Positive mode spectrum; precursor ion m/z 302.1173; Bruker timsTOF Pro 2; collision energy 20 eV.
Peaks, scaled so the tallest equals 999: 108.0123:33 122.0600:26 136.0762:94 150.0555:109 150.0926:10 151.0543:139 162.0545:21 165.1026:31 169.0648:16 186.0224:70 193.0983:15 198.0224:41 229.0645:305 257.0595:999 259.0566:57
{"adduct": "[M+H]+", "neutral_losses": "C2H7N (dimethylamine or ethylamine) to 257.0595", "formula": "C12H19N3O4S", "groups": "amide; methoxy; sulfonamide; benzene ring", "smiles": "COc1cccc(NC(=O)CN(C)S(=O)(=O)N(C)C)c1"}
